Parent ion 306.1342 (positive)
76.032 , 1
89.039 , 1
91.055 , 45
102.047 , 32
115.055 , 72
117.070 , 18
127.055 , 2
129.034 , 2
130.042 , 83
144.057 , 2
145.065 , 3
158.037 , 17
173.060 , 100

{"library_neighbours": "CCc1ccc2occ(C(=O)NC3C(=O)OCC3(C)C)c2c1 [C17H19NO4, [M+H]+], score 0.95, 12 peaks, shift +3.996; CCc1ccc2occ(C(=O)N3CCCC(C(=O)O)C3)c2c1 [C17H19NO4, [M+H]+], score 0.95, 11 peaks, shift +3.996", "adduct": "[M+H]+", "formula": "C16H19NO5", "precursor_ion": "C16H20NO5+", "diagnostic_ions": "91.055 = benzyl/tropylium", "smiles": "CCc1ccc2occ(C(=O)NC(C)(CO)C(=O)OC)c2c1", "instrument": "Bruker timsTOF Pro 2", "collision_energy": "60 eV", "ccs": "169.0"}
